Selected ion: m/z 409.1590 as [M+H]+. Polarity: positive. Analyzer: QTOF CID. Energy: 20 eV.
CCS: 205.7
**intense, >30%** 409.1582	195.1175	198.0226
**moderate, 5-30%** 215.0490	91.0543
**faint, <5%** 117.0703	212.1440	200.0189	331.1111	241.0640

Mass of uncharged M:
408.1508
What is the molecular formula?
C23H24N2O3S
Precursor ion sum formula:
C23H25N2O3S+
Assigned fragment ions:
198.0226 C8H8NO3S+; 195.1175 C15H15+; 91.0543 C7H7+
SMILES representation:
CC(NC(=O)c1ccc(NS(C)(=O)=O)cc1)C(c1ccccc1)c1ccccc1
